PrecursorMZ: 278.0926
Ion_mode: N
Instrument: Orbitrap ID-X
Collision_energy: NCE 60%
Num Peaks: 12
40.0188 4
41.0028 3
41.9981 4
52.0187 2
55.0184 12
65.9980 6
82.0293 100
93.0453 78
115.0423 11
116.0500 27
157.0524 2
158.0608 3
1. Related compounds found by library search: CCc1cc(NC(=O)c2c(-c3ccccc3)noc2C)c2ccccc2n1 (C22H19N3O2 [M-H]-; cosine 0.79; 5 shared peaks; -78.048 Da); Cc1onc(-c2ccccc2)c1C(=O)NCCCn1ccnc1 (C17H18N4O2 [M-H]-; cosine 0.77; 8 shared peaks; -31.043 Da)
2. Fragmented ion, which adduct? [M-H]-
3. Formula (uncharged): C16H13N3O2
4. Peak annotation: 116.0500 C8H6N-; 115.0423 C8H5N-; 93.0453 C5H5N2-; 82.0293 C4H4NO-; 41.9981 CNO-
5. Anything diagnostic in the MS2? 41.9981 = cyanate
6. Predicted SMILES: Cc1onc(-c2ccccc2)c1C(=O)Nc1ccncc1
7. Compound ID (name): 5-methyl-3-phenyl-N-(pyridin-4-yl)-1,2-oxazole-4-carboxamide
